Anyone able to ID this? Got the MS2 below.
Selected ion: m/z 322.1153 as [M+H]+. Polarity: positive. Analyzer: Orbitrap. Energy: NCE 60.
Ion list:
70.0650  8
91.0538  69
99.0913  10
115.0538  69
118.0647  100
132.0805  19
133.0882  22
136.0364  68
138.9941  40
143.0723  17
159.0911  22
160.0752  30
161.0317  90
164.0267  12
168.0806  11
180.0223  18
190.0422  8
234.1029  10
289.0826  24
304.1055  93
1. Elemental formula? C16H14F3N3O
2. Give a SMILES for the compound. Cc1nc(C(=O)N2c3ccccc3CC2C)cc(C(F)(F)F)n1
